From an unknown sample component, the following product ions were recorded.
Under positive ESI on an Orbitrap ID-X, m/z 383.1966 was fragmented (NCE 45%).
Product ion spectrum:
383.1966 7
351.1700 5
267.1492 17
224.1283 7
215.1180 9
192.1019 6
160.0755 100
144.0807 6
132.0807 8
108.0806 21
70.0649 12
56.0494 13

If [M+H]+ is correct, the neutral compound is 383.1966 - 1.0073 = 382.1893 Da.
There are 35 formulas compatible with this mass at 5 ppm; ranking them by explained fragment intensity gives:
C22H26N2O4 +0.2 ppm, 100%
C16H27N6O3P +2.9 ppm, 100%
C15H23FN8O3 +4.2 ppm, 98%
C15H26N8O2S -1.6 ppm, 92%
Fragment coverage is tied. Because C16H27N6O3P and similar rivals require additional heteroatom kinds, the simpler C22H26N2O4 is chosen (+0.2 ppm; RDBE 11).
Fragments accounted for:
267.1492 C17H19N2O+, loss of C5H8O3
224.1283 C12H18NO3+, loss of C10H9NO
215.1180 C13H15N2O+, loss of C9H12O3
192.1019 C11H14NO2+, loss of C11H13NO2
160.0755 C10H10NO+, loss of C12H17NO3
132.0807 C9H10N+, loss of C13H17NO4
108.0806 C7H10N+, loss of C15H17NO4
70.0649 C4H8N+, loss of C18H19NO4; pyrrolinium (proline/pyrrolidine immonium)
56.0494 C3H6N+, loss of C19H21NO4
Putative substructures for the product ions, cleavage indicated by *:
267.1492 *C1CC2N(CCC23C(=O)Nc2ccccc23)CC1C=C
224.1283 *C1CC(C(=COC)C(=O)OC)C(C=C)CN1*
215.1180 *CC1N(C*)CCC12C(=O)Nc1ccccc12
160.0755 *CCC1(*)C(=O)Nc2ccccc21
Biosynthetic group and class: Alkaloids / Tryptophan alkaloids
Source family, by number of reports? Rubiaceae
Identified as C=CC1CN2CCC3(C(=O)Nc4ccccc43)C2CC1C(=COC)C(=O)OC (molecular formula C22H26N2O4).
Mirror-image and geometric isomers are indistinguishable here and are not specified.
